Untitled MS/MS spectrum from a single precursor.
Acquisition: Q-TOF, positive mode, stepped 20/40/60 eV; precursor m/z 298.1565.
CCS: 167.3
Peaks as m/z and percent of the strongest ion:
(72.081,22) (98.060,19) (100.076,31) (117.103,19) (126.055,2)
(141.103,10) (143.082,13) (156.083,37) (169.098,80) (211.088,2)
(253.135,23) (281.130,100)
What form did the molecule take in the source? [M+H]+. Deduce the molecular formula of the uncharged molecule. C14H20FN3O3. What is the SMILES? CC(C)(CNC(=O)NCCOc1cccc(F)c1)C(N)=O.
